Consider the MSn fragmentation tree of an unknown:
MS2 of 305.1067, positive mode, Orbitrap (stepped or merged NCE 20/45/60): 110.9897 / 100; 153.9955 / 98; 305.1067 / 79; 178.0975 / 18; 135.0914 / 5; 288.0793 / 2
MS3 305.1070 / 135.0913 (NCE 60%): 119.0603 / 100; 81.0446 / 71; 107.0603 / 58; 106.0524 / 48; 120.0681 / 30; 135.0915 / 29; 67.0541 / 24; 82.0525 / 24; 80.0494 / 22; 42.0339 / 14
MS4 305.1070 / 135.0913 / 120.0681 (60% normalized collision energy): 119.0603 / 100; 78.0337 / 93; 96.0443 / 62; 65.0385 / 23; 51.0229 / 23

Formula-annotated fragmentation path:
C14H17N4O2S+, minus C6H6N2O2S gives C8H11N2+, minus CH3 gives C7H8N2+
How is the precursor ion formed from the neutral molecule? [M+H]+. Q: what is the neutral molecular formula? C14H16N4O2S. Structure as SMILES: NC(=O)c1ccc(C(=O)N2CCC(c3ncc[nH]3)CC2)s1.
